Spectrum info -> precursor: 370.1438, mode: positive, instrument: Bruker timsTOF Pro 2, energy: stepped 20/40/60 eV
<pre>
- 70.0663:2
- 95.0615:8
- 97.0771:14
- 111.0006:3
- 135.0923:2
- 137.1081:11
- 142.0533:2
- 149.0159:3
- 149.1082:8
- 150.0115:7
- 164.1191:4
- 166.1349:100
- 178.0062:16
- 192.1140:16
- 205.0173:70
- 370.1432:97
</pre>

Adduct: [M+H]+
Formula: C19H20ClN5O
Fragments: 205.0173 C10H6ClN2O+; 192.1140 C10H14N3O+; 166.1349 C9H16N3+; 137.1081 C8H13N2+; 97.0771 C5H9N2+
Smiles: Cc1cc(C2CCCN(C(=O)c3c[nH]nc3-c3cccc(Cl)c3)C2)[nH]n1
